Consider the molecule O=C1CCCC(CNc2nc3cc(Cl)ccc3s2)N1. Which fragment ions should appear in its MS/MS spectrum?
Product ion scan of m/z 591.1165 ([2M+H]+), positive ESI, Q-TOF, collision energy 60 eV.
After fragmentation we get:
> 30 % | 296.062 [C13H15ClN3OS+]
5–30 % | 112.075 [C6H10NO+], 279.035 [C13H12ClN2OS+], 95.050 [C6H7O+]
≤ 5 % | 196.990
CCS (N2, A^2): 219.7
